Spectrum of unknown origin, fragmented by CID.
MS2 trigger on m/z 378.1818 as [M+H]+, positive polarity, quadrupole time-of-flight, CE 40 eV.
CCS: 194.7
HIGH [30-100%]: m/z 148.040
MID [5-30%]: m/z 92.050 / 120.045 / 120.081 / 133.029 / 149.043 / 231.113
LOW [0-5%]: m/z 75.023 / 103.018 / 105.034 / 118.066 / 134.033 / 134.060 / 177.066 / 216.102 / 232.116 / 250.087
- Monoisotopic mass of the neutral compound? 377.1739
- What's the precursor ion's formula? C22H24N3O3+
- Product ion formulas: 231.113 C13H15N2O2+, 148.040 C8H6NO2+, 133.029 C8H5O2+
- Give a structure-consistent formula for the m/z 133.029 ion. C8H5O2+
- Mass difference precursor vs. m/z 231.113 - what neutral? C9H9NO
- Molecular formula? C22H23N3O3
- Unsaturation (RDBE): 13
- Which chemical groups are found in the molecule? amide, benzene ring, piperidine
- Deduced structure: NC(=O)c1cccc(C(=O)N2CCC(C(=O)N3CCc4ccccc43)CC2)c1
- Which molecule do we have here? 3-[4-(2,3-dihydro-1H-indole-1-carbonyl)piperidine-1-carbonyl]benzamide
